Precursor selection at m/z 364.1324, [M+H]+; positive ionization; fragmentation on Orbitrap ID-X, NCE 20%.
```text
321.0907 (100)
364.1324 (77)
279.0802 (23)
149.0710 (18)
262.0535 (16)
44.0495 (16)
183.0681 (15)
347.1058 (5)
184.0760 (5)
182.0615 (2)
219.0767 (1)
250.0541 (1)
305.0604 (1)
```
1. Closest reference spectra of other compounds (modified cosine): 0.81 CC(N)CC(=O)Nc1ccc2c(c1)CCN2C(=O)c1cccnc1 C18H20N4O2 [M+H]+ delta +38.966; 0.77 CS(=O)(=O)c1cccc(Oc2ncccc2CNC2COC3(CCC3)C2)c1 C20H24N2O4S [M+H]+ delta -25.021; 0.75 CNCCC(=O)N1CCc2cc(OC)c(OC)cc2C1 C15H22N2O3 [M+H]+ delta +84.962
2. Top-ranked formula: C17H21N3O4S
3. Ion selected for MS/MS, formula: C17H22N3O4S+
4. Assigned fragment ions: 321.0907 C15H17N2O4S+; 279.0802 C13H15N2O3S+; 262.0535 C13H12NO3S+; 149.0710 C8H9N2O+; 44.0495 C2H6N+
5. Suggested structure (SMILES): CC(N)CC(=O)NCc1cccnc1Oc1cccc(S(C)(=O)=O)c1
